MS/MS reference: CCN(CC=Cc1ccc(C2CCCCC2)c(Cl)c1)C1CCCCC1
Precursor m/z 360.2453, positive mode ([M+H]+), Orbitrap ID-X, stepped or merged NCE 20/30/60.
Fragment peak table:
151.0309(100%) "C9H8Cl+"|83.0853(69%) "C6H11+"|55.0540(63%) "C4H7+"|360.2452(40%) "C23H35ClN+"|116.0619(7%) "C9H8+"|115.0541(7%) "C9H7+"|126.1277(5%) "C8H16N+"|233.1095(3%) "C15H18Cl+"
